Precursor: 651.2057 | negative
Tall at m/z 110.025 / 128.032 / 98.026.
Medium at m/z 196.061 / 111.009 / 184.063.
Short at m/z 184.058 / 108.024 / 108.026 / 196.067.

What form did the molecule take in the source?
[2M-H]-
Elemental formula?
C15H16F2N2O4
Determine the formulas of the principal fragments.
196.061 C9H10NO4-; 128.032 C6H4F2N-; 111.009 C5H3O3-; 110.025 C5H4NO2-
Structural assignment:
C(CNC(=O)C1CC(=O)N(c2cc(F)cc(F)c2)C1)CC(=O)O
Which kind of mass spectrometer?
Bruker timsTOF Pro 2
Energy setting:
60 eV
Collision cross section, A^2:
241.9
